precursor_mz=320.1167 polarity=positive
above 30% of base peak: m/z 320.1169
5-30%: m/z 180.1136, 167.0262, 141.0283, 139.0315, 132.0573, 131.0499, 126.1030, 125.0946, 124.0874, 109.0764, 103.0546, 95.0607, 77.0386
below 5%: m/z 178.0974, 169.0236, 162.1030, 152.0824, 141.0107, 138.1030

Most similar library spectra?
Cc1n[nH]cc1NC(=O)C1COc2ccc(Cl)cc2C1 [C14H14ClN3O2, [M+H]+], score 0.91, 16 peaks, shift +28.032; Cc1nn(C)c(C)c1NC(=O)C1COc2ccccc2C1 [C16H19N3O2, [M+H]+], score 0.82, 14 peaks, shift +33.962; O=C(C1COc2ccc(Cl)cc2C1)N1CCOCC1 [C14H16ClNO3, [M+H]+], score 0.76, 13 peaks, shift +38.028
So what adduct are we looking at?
[M+H]+
Formulas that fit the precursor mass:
C16H18ClN3O2 (+2.1 ppm), C13H18FNO7 (+8.4 ppm), C14H17ClF3N3 (+9.8 ppm); 55 CHNOPSFCl formulas within 10 ppm
Which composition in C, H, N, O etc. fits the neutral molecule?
C16H18ClN3O2
Which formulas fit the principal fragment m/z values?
180.1136 C9H14N3O+; 167.0262 C9H8ClO+; 139.0315 C8H8Cl+; 126.1030 C6H12N3+; 124.0874 C6H10N3+; 109.0764 C6H9N2+; 103.0546 C8H7+; 95.0607 C5H7N2+
Which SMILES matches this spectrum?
CCc1nn(C)cc1NC(=O)C1COc2ccc(Cl)cc2C1
MS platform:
Bruker timsTOF Pro 2
Energy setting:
stepped 20/40/60 eV
Collision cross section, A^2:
175.7
